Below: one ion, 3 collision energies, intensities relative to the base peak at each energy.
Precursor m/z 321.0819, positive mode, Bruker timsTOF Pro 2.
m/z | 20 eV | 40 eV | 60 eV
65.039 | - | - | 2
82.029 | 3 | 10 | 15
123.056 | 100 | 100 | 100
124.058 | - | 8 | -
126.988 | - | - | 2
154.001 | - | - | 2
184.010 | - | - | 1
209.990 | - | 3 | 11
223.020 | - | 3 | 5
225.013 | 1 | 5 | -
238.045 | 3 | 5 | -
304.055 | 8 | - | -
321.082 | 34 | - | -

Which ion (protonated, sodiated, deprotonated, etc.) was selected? [M+H]+. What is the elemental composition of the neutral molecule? C14H13FN4O2S. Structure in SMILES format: c1(F)cc(OC)c2nc(NC(=O)c3cnn(C)c3C)sc2c1. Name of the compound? N-(6-fluoro-4-methoxy-1,3-benzothiazol-2-yl)-1,5-dimethyl-1H-pyrazole-4-carboxamide.
